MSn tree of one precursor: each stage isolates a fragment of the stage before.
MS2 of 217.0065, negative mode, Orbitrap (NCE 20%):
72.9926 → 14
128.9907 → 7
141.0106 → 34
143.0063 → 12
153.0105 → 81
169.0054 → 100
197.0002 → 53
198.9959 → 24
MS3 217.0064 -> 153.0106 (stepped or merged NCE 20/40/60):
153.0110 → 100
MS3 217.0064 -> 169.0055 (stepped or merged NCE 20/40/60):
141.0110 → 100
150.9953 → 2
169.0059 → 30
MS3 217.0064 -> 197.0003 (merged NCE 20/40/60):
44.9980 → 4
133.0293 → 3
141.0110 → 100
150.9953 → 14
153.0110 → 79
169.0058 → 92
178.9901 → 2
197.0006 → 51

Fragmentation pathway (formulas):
C9H7ClFO3- -(CHFO2)-> C8H6ClO-
C9H7ClFO3- -(CHFO)-> C8H6ClO2-
C9H7ClFO3- -(FH)-> C9H6ClO3-
1. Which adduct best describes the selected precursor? [M-H]-
2. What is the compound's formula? C9H8ClFO3
3. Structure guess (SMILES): O=C(O)C(O)Cc1c(F)cccc1Cl
